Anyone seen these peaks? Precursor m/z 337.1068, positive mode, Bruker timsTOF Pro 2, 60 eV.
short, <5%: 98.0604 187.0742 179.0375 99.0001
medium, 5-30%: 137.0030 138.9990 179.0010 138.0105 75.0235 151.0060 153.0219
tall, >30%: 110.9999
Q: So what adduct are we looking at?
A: [M+H]+
Q: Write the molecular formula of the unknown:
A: C15H17ClN4O3
Q: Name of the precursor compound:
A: N-({4-[5-(3-chlorophenyl)-1,3,4-oxadiazol-2-yl]morpholin-2-yl}methyl)acetamide
Q: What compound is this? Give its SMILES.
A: o1c(-c2cccc(Cl)c2)nnc1N1CCOC(CNC(C)=O)C1
